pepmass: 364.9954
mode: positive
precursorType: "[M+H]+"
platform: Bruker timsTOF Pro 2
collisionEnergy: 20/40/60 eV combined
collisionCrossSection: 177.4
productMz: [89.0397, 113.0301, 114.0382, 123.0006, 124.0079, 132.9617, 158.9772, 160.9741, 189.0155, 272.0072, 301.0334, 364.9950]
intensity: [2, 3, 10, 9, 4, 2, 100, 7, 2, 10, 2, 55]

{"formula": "C13H14Cl2N2O2S2", "smiles": "Cc1cnc(CCNS(=O)(=O)Cc2cc(Cl)cc(Cl)c2)s1"}
